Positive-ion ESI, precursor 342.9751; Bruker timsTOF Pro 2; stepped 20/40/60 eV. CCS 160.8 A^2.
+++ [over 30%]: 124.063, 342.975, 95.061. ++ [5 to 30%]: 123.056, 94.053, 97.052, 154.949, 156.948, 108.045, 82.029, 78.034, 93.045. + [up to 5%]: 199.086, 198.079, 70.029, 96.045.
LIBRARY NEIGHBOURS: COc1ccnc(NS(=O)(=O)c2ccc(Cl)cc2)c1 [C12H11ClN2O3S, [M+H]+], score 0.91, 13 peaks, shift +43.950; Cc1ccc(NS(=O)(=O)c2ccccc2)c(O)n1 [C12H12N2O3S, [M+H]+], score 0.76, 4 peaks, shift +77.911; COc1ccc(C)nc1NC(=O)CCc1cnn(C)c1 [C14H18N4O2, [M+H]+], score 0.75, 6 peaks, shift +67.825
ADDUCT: [M+H]+
NEUTRAL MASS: 341.9674
FORMULA: C12H11BrN2O3S
FRAGMENTS: 124.063 C6H8N2O+, 123.056 C6H7N2O+, 95.061 C5H7N2+
SMILES: c1ccc(S(=O)(=O)Nc2cc(OC)ccn2)c(Br)c1
